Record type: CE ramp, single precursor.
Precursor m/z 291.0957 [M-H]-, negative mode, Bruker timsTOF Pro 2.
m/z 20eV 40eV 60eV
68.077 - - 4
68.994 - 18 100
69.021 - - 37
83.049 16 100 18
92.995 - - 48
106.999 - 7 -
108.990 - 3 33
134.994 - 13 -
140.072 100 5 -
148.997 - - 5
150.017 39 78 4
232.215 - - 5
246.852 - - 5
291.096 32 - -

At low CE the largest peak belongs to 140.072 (C7H10NO2-); by high CE, 68.994 (CF3-) is largest.
{"fragments": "150.017 C5H3F3NO-, 140.072 C7H10NO2-, 134.994 C4F3NO-, 83.049 C5H7O-, 69.021 C3H3NO-, 68.994 CF3-", "formula": "C12H15F3N2O3", "name": "N-{[1-(hydroxymethyl)cyclobutyl]methyl}-3-methyl-5-(trifluoromethyl)-1,2-oxazole-4-carboxamide", "smiles": "c1(C)noc(C(F)(F)F)c1C(=O)NCC1(CO)CCC1"}
